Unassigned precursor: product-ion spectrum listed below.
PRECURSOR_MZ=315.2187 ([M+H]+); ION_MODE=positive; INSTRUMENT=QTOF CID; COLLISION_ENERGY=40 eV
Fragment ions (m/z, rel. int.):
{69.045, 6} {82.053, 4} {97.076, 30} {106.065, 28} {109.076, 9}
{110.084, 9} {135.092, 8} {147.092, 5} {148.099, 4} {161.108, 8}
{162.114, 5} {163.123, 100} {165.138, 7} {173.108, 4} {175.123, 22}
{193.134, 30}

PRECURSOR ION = C18H27N4O+
FRAGMENTS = 193.134 C11H17N2O+, 175.123 C11H15N2+, 163.123 C10H15N2+, 106.065 C7H8N+, 97.076 C5H9N2+
FORMULA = C18H26N4O
GROUPS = secondary amine; pyridine; imidazole
SMILES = CCn1ccnc1C(NCc1cccnc1C)C1CCOCC1
